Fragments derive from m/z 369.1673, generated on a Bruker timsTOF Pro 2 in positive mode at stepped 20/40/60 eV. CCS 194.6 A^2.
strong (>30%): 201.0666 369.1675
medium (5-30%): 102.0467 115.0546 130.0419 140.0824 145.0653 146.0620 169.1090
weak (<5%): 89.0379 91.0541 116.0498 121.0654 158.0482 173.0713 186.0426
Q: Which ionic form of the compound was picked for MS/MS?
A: [M+H]+
Q: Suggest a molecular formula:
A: C18H20N6O3
Q: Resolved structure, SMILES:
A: COc1cccc(-c2cc(C(=O)N3CCCC(c4nc(=O)[nH][nH]4)C3)[nH]n2)c1
